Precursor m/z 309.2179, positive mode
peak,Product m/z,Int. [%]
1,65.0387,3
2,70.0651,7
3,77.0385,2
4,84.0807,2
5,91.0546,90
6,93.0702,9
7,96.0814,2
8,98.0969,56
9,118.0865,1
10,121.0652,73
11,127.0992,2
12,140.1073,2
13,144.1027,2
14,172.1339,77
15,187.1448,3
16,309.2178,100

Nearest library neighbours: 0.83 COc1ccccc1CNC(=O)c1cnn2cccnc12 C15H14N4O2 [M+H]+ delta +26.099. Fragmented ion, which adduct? [M+H]+. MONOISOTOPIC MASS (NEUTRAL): 308.2100. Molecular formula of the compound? C17H28N2O3. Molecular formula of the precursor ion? C17H29N2O3+. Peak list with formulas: 172.1339 C9H18NO2+; 121.0652 C8H9O+; 98.0969 C6H12N+; 93.0702 C7H9+; 91.0546 C7H7+; 70.0651 C4H8N+; 65.0387 C5H5+. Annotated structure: COCC(O)CN1CCC(NCc2ccccc2OC)CC1. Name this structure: 1-methoxy-3-(4-{[(2-methoxyphenyl)methyl]amino}piperidin-1-yl)propan-2-ol. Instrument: Bruker timsTOF Pro 2. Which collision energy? stepped 20/40/60 eV. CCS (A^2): 172.3.
